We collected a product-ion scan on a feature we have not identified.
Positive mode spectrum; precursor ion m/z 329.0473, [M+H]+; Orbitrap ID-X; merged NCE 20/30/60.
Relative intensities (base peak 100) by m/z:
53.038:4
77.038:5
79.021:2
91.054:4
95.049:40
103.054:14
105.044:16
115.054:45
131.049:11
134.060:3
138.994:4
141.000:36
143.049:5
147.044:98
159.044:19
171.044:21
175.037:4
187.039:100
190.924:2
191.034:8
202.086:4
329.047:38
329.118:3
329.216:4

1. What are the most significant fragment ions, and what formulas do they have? 187.039 C11H7O3+; 147.044 C9H7O2+; 141.000 C6H5O2S+
2. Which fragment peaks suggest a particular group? 77.038 = phenyl
3. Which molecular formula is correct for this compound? C17H12O5S
4. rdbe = 12
5. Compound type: Coumarins and derivatives
6. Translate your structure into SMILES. O=C(CS(=O)(=O)c1ccccc1)c1cc2ccccc2oc1=O
